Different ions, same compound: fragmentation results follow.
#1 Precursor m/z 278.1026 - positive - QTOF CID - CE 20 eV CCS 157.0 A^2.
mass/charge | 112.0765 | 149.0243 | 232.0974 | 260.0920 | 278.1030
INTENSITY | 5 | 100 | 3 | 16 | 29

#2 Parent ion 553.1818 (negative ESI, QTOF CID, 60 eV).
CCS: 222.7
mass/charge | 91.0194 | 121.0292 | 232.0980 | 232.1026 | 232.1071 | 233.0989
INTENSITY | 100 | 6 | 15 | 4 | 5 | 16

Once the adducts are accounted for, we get 277.0953 from 278.1026 as [M+H]+, 277.0945 from 553.1818 as [2M-H]-.
formula: C14H15NO5
fragments: from the [2M-H]- precursor, 232.0980 C13H14NO3-, 121.0292 C7H5O2-, 91.0194 C6H3O-
smiles: C1C(C(=O)O)CCCN1C(=O)c1cccc2c1OCO2
